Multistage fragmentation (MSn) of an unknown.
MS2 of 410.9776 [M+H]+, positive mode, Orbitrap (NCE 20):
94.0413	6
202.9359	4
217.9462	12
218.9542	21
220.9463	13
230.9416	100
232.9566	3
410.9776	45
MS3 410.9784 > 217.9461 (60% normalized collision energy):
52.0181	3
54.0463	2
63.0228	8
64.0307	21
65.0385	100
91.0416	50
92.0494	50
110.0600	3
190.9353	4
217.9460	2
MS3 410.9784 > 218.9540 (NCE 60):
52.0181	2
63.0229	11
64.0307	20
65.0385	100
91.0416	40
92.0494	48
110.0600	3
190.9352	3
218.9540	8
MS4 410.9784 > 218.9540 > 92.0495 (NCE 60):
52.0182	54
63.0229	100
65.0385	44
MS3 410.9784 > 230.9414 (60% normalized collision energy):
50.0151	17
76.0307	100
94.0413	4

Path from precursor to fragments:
C14H12IN4OS+ -(C8H7N3OS)-> C6H5IN+
C14H12IN4OS+ -(C8H6N3OS)-> C6H6IN+ -(I)-> C6H6N+
1. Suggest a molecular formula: C14H11IN4OS
2. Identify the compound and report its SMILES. CC(=O)c1nnc(-c2cccs2)n1Nc1ccc(I)cc1
